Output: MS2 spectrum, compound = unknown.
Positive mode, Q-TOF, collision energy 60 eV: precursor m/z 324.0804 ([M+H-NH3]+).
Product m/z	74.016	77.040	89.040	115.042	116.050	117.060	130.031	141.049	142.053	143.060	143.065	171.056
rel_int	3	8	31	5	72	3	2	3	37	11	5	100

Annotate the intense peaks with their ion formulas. 171.056 C10H7N2O+, 143.060 C9H7N2+, 142.053 C9H6N2+. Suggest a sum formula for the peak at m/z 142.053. C9H6N2+. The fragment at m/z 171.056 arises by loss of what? C7H7NOS. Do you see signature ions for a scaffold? 77.040 = phenyl. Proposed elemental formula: C17H16N4O2S. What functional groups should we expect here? amide; benzene ring; thiophene; pyrazole. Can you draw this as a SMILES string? Cc1sc(NC(=O)c2ccn(-c3ccccc3)n2)c(C(N)=O)c1C.
